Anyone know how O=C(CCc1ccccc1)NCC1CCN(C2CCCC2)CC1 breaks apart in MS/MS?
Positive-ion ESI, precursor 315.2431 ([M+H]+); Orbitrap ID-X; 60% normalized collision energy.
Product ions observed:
w (below 5%)	91.0540 [C7H7+], 96.0805 [C6H10N+], 133.0646 [C9H9O+]
m (5-30%)	105.0697 [C8H9+], 166.1590 [C11H20N+], 69.0697 [C5H9+]
s (above 30% of base peak)	98.0962 [C6H12N+]
